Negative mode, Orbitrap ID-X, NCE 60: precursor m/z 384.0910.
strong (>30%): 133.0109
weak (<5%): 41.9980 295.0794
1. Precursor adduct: [M+HCOO]-
2. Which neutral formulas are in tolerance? C11H13N7O6 (+0.2 ppm), C19H17NO3S (-0.3 ppm), C17H11F2N5O (-1.1 ppm), C7H17F4N7S2 (+1.5 ppm), C12H20ClFN3O3P (+3.9 ppm); 37 CHNOPSFCl formulas within 5 ppm
3. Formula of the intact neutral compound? C19H17NO3S
4. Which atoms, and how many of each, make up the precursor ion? C20H18NO5S-
5. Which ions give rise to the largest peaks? 41.9980 CNO-
6. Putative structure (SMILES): CCCOC(=O)c1ccc(NC(=O)c2csc3ccccc23)cc1
7. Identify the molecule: propyl 4-[(1-benzothien-3-ylcarbonyl)amino]benzoate
